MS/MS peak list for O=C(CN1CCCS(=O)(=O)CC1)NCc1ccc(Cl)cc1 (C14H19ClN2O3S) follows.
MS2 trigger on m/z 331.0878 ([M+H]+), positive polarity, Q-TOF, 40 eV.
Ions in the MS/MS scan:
91.021  4 C3H7OS+, 96.081  3 C6H10N+, 107.016  12 C3H7O2S+, 118.032  5 C4H8NOS+, 125.016  20 C7H6Cl+, 162.059  100 C6H12NO2S+
CCS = 181.9
